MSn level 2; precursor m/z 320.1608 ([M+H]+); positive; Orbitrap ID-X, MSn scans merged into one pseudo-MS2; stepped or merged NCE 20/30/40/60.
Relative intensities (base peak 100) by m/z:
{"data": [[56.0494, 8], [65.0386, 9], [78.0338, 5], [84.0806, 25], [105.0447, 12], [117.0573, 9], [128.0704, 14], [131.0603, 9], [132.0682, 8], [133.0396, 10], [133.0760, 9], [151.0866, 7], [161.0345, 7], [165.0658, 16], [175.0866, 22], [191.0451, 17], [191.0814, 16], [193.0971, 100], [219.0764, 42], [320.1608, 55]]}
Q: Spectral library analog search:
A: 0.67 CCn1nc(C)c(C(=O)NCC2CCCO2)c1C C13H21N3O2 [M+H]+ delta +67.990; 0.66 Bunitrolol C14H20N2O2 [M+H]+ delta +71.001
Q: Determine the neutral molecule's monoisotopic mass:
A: 319.1532
Q: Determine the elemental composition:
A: C16H21N3O4
Q: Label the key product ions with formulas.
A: 219.0764 C11H11N2O3+, 193.0971 C10H13N2O2+, 191.0814 C10H11N2O2+, 191.0451 C9H7N2O3+, 175.0866 C10H11N2O+, 165.0658 C8H9N2O2+, 128.0704 C6H10NO2+, 84.0806 C5H10N+
Q: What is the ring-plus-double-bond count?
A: 8
Q: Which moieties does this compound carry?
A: ester, alcohol, methoxy, urea, pyridine, piperidine
Q: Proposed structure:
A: COC(=O)c1cnc2c(c1)CCCN2C(=O)N1CCCC(O)C1
